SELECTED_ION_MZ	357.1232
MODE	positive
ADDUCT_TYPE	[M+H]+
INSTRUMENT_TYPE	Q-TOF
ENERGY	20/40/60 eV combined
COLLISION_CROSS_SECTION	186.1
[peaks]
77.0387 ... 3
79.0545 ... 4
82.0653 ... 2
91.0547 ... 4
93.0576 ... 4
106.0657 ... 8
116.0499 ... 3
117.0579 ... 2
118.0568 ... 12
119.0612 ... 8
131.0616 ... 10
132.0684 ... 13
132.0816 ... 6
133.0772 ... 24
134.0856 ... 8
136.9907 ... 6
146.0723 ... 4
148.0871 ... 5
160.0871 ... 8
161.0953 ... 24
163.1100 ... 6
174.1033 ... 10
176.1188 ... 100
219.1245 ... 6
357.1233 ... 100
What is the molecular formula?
C17H17ClN6O
In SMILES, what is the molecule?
CN(C)c1ccc(C2CCCN2C(=O)c2ncc(C#N)cc2Cl)nn1
